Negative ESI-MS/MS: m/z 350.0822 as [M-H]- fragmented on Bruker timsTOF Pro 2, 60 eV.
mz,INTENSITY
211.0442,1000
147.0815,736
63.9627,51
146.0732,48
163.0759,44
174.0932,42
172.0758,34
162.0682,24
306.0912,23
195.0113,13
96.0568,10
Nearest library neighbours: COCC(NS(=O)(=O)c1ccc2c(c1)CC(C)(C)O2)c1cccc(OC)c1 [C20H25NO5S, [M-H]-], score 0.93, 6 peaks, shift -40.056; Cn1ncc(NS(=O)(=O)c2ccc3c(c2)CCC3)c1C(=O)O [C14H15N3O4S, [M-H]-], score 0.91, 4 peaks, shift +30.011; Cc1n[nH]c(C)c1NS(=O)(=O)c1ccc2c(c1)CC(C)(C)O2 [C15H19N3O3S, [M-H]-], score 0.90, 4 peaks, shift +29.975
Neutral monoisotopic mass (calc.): 351.0889
Formulas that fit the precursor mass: C15H17N3O5S (+1.7 ppm), C13H19F2N3O2S2 (+2.3 ppm), C14H20F2NO3PS (+7.2 ppm); 102 CHNOPSFCl formulas within 10 ppm
Elemental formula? C15H17N3O5S
Q: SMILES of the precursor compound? Cn1ncc(NS(=O)(=O)c2ccc3c(c2)CC(C)(C)O3)c1C(=O)O
